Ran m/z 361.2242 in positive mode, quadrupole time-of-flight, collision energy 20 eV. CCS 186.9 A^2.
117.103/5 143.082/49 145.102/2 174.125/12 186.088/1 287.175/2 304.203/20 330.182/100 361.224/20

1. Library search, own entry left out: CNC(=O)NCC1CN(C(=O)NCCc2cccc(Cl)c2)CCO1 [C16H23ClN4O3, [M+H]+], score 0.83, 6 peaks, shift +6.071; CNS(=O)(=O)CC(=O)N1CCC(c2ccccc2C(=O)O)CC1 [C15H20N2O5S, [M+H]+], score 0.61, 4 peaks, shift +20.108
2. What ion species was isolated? [M+H]+
3. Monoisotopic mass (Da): 360.2161
4. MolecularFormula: C19H28N4O3
5. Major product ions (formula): 330.182 C18H24N3O3+; 304.203 C17H26N3O2+; 174.125 C7H16N3O2+; 143.082 C6H11N2O2+; 117.103 C5H13N2O+
6. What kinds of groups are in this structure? urea; benzene ring; morpholine
7. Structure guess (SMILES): CNC(=O)NCC1CN(C(=O)NCC2(c3ccccc3)CCC2)CCO1
